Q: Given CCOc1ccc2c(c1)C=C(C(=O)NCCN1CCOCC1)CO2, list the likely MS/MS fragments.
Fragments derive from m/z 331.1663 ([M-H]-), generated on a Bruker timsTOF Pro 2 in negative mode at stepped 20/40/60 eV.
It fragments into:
strong (>30%): 146.037
medium (5-30%): 145.027 145.031 175.076 331.169
